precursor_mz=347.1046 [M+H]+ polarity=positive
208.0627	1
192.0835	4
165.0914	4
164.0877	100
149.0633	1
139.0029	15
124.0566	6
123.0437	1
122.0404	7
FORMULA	C17H15FN2O5
RDBE	11
SMILES	O=C(O)c1ccc(C(=O)NC2CCCN(c3ccccc3F)C2=O)o1
INSTRUMENT	Bruker timsTOF Pro 2
COLLISION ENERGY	40 eV
CCS	178.4
